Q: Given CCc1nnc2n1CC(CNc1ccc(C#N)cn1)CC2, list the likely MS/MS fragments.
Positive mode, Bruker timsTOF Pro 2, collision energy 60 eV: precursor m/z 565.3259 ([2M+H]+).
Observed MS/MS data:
m/z (Th),Rel. Int. %,label
283.167,100,C15H19N6+
172.089,4,C10H10N3+
164.119,43,C9H14N3+
152.119,13,C8H14N3+
132.057,24,C7H6N3+
124.088,2,C6H10N3+
